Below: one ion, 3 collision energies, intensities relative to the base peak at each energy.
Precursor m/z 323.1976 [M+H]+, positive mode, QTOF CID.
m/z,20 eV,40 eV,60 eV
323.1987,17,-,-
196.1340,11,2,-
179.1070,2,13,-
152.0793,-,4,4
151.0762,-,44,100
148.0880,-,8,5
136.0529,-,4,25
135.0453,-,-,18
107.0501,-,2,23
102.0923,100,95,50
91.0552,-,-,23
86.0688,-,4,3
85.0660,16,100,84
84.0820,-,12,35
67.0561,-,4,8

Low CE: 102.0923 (C5H12NO+) most intense. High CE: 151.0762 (C9H11O2+) most intense.
{"fragments": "196.1340 C11H18NO2+; 179.1070 C11H15O2+; 151.0762 C9H11O2+; 136.0529 C8H8O2+; 135.0453 C8H7O2+; 107.0501 C7H7O+; 102.0923 C5H12NO+; 91.0552 C7H7+", "formula": "C17H26N2O4", "smiles": "COc1ccc(CCCNC(=O)NCC2CCCO2)cc1OC", "name": "1-[3-(3,4-dimethoxyphenyl)propyl]-3-[(oxolan-2-yl)methyl]urea"}
